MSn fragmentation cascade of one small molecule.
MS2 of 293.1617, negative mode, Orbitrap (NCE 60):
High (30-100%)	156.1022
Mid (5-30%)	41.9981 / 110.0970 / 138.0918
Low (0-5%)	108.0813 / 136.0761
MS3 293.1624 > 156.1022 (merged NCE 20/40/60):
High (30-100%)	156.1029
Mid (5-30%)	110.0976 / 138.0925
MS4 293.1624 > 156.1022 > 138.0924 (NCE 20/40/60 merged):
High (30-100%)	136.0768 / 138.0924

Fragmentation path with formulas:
C14H21N4O3- -(C6H7N3O)-> C8H14NO2- -(H2O)-> C8H12NO-
{"adduct": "[M-H]-", "formula": "C14H22N4O3", "smiles": "Cc1[nH]ncc1CNC(=O)N1CCCCC1CCC(=O)O"}
